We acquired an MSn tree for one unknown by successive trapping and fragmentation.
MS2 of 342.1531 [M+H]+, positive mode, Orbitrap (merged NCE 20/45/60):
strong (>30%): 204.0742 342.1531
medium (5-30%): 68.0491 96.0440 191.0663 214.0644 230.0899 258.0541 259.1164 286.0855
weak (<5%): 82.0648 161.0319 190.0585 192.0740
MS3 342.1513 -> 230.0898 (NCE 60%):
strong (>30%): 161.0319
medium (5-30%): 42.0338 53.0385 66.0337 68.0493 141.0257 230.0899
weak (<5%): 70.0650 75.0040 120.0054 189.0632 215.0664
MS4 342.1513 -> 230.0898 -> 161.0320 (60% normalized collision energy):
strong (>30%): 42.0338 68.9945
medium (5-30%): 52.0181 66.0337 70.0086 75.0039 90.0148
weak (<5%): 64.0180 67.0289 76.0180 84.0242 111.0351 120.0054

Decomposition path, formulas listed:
C15H19F3N5O+ -(C5H8N2O)-> C10H11F3N3+ -(C4H7N)-> C6H4F3N2+
Question: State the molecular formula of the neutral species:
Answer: C15H18F3N5O
Question: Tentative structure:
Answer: Cc1cc(CN2CCN(c3cc(C(F)(F)F)nc(C)n3)CC2)on1
Question: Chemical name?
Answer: 2-methyl-4-{4-[(3-methyl-1,2-oxazol-5-yl)methyl]piperazin-1-yl}-6-(trifluoromethyl)pyrimidine
